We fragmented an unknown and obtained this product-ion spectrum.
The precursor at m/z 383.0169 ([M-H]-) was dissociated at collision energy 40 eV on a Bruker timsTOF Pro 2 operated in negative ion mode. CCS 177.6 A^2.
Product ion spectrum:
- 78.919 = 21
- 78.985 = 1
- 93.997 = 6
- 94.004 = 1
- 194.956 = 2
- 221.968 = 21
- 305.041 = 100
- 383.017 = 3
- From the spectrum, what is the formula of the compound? C14H17BrN4O2S
- Detected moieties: aniline nitrogen; sulfonamide; benzene ring; piperidine; pyrimidine; aryl bromide
- Can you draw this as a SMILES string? CS(=O)(=O)N1CCCC(Nc2ncnc3ccc(Br)cc23)C1
